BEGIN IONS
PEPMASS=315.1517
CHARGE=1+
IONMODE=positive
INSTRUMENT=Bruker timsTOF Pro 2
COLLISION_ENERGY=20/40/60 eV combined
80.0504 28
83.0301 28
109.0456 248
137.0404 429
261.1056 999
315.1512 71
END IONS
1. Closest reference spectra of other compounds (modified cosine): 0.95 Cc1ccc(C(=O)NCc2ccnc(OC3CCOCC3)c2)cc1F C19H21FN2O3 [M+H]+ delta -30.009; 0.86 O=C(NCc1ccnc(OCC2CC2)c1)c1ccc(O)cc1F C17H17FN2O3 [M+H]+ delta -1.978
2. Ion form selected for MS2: [M+H]+
3. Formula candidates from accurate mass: C18H19FN2O2 (+4.4 ppm), C8H17F3N8O2 (+5.6 ppm), C17H27ClOS (-8.6 ppm); 39 CHNOPSFCl formulas within 10 ppm
4. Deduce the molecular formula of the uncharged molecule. C18H19FN2O2
5. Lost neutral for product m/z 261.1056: C4H6
6. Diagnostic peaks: 109.0456 = fluorobenzyl
7. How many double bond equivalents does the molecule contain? 10
8. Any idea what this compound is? N-{[2-(cyclopropylmethoxy)pyridin-4-yl]methyl}-5-fluoro-2-methylbenzamide
9. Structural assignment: Cc1ccc(F)cc1C(=O)NCc1ccnc(OCC2CC2)c1
